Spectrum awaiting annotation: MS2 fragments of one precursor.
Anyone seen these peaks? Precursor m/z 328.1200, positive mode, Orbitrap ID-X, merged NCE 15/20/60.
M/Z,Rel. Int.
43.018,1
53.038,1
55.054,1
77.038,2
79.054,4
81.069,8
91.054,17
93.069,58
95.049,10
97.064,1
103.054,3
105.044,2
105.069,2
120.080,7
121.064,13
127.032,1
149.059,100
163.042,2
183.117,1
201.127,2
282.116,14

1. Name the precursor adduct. [M+H]+
2. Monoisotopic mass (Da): 327.1140
3. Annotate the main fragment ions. 149.059 C9H9O2+; 93.069 C7H9+; 91.054 C7H7+
4. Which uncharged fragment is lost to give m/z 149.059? C6H13NO3S
5. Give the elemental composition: C15H21NO5S
6. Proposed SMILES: Cc1cccc(C(NS(=O)(=O)CC2CCCCO2)C(=O)O)c1
